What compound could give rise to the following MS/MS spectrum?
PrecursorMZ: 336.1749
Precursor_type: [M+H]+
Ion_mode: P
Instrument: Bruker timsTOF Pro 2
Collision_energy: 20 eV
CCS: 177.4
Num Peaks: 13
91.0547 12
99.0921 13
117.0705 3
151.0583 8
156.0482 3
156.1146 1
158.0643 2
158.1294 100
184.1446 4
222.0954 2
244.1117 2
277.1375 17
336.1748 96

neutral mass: 335.1667
precursor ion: C17H26N3O2S+
fragments: 277.1375 C15H21N2OS+, 184.1446 C9H18N3O+, 158.1294 C7H16N3O+, 151.0583 C9H11S+, 99.0921 C5H11N2+, 91.0547 C7H7+
formula: C17H25N3O2S
rdbe: 7
smiles: CNC(=O)CN1CCN(C(=O)C(C)SCc2ccccc2)CC1
